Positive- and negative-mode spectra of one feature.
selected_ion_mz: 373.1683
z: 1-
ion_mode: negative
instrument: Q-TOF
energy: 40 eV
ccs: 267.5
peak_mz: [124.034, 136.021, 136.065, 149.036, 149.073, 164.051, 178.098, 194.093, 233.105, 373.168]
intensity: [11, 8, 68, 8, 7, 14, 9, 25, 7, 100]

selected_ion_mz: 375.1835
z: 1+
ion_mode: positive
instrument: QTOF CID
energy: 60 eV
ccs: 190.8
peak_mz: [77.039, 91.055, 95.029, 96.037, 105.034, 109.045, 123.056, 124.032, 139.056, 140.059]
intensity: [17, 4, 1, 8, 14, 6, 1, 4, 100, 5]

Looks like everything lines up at 374.1756 from 373.1683 as [M-H]-, 374.1762 from 375.1835 as [M+H]+ neutral.
FORMULA	C19H23FN4O3
FRAGMENTS	from the [M-H]- precursor, 194.093 C9H12N3O2-, 178.098 C9H12N3O-, 164.051 C9H7FNO-, 149.036 C7H5N2O2-, 136.021 C7H3FNO-
SMILES	COc1ccc(CN2CCN(C(=O)c3nc(C)c(C)[nH]c3=O)CC2)cc1F
NAME	3-{4-[(3-fluoro-4-methoxyphenyl)methyl]piperazine-1-carbonyl}-5,6-dimethyl-1,2-dihydropyrazin-2-one
